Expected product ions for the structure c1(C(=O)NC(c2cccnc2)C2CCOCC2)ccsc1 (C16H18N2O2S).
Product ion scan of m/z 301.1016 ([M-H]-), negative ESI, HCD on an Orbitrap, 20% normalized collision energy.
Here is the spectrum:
+++ (>30%): [301.1015 [C16H17N2O2S-]]
++ (5-30%): [216.0358 [C11H8N2OS-]]
+ (<5%): [82.9955 [C4H3S-], 110.0606 [C6H8NO-], 217.0978 [C12H13N2O2-]]
